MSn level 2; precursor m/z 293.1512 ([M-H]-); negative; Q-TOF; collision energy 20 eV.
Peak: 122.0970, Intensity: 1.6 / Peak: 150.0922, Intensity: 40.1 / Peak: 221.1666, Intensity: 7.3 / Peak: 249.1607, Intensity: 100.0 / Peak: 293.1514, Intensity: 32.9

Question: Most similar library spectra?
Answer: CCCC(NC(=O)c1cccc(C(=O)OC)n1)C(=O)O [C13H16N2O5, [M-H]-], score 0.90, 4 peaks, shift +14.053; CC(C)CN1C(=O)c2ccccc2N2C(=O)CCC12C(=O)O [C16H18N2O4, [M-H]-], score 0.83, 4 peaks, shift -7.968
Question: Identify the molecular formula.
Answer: C15H22N2O4
Question: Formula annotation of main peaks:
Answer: 249.1607 C14H21N2O2-; 221.1666 C13H21N2O-; 150.0922 C9H12NO-
Question: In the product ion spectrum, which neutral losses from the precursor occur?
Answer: CO2 (carbon dioxide) to 249.1607
Question: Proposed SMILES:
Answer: C(c1cc(C(=O)NC(C(=O)O)C(C)C)cc(O)n1)C(C)C
